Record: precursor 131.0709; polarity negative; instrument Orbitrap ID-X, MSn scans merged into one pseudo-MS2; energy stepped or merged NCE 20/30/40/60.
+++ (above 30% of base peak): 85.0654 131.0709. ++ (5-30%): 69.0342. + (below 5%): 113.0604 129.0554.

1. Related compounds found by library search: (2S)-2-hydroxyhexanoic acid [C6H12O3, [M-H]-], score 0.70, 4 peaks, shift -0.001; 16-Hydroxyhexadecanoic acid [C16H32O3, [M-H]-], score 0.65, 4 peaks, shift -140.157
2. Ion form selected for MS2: [M-H]-
3. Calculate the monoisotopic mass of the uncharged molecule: 132.0786
4. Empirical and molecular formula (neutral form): C6H12O3
5. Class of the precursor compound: Lipids and lipid-like molecules > Fatty Acyls > Fatty acids and conjugates
6. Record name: (R)-2-Hydroxy-4-methylpentanoic acid
7. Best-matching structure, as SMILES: CC(C)CC(O)C(=O)O
8. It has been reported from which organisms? Homo sapiens, Annona muricata
